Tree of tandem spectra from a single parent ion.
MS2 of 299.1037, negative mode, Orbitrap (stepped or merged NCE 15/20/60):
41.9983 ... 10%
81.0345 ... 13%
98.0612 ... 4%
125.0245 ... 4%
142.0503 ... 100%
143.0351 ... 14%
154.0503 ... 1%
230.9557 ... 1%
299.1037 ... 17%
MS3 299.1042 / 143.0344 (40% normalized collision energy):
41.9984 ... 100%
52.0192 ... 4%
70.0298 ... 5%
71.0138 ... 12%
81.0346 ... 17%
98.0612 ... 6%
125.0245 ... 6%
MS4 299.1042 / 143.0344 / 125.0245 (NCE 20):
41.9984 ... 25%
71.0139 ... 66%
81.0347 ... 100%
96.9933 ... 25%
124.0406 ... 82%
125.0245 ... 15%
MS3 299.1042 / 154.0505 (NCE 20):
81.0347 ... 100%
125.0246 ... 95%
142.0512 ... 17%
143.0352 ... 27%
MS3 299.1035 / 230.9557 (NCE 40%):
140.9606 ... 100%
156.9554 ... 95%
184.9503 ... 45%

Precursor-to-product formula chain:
C16H15N2O4-, minus C9H7NO gives C7H8NO3-
Question: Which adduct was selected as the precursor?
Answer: [M-H]-
Question: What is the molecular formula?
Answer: C16H16N2O4
Question: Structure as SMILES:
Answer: O=C(O)C1CCC1C(=O)NCc1c[nH]c(=O)c2ccccc12
